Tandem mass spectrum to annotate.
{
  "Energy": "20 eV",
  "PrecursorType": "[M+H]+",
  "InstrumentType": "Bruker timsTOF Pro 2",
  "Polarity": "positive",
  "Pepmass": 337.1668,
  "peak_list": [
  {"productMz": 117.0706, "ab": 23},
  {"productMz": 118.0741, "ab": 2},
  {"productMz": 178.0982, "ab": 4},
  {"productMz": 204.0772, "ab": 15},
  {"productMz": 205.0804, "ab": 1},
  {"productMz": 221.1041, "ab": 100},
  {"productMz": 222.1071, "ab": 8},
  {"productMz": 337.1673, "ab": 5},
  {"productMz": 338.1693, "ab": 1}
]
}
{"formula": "C19H20N4O2", "smiles": "C(C#N)CCOc1cccnc1NC(=O)NC1CCc2ccccc21"}
